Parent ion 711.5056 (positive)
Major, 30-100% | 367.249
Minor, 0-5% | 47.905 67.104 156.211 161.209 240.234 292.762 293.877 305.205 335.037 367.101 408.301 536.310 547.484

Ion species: [2M+Na]+. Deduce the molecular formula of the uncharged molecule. C20H32N4O. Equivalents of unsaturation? 7. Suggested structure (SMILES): Cn1cnnc1CC1CCN(C(=O)C2CCC3CCCCC3C2)CC1. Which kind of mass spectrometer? Bruker timsTOF Pro 2. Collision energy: 20 eV. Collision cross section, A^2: 271.0.
